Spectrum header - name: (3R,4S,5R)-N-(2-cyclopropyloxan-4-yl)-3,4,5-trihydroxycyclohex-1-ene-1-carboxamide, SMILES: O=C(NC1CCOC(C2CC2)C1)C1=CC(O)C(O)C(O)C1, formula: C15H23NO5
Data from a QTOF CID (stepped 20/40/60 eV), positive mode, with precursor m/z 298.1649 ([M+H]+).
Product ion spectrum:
77.0390 | 0.20 "C6H5+"
79.0548 | 0.61 "C6H7+"
81.0702 | 0.15 "C6H9+"
83.0498 | 0.24 "C5H7O+"
91.0548 | 0.30 "C7H7+"
107.0862 | 0.41 "C8H11+"
111.0448 | 0.14 "C6H7O2+"
125.0967 | 0.29 "C8H13O+"
139.0397 | 0.11 "C7H7O3+"
157.0503 | 0.21 "C7H9O4+"
230.1030 | 0.47 "C10H16NO5+"
298.1660 | 1.00 "C15H24NO5+"
